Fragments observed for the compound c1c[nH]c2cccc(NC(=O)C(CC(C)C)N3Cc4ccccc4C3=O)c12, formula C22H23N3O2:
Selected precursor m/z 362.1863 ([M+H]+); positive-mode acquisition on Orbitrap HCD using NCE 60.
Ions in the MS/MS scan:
69.070	50	C5H9+
72.081	21
91.054	22	C7H7+
119.049	47	C8H7O+
132.044	25	C8H6NO+
134.060	99	C8H8NO+
144.081	87	C10H10N+
146.060	999	C9H8NO+
160.076	462	C10H10NO+
202.123	99	C13H16NO+
246.091	23
